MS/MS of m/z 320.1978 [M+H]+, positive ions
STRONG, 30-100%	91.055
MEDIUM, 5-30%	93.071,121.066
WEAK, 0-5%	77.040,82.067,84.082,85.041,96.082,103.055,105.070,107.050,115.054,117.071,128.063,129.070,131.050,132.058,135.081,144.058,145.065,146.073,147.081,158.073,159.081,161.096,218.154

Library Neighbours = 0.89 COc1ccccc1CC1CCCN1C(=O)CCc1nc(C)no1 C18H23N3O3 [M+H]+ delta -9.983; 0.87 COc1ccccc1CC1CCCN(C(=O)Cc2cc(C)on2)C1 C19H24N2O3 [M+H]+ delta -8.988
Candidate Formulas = C14H26FN3O4 (-0.7 ppm), C17H25N3O3 (+2.9 ppm), C11H26N7O2P (+6.2 ppm), C12H23F2N7O (-8.4 ppm); 17 CHNOPSFCl formulas within 10 ppm
Formula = C17H25N3O3
Diagnostic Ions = 91.055 = benzyl/tropylium, 84.082 = tetrahydropyridinium (piperidine type)
Rdbe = 7
Groups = amide; imide; methoxy; tertiary amine; urea; benzene ring; piperidine
Name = 1-(2-{3-[(2-methoxyphenyl)methyl]piperidin-1-yl}acetyl)-3-methylurea
Smiles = CNC(=O)NC(=O)CN1CCCC(Cc2ccccc2OC)C1
Instrument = Bruker timsTOF Pro 2
Collision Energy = 60 eV
Ccs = 178.6
